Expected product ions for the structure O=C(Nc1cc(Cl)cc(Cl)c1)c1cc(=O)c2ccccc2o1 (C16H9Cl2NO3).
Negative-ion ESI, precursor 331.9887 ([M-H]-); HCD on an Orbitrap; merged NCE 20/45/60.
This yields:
145.029	100	C9H5O2-
331.988	64	C16H8Cl2NO3-
101.039	10	C8H5-
185.951	8	C7H2Cl2NO-
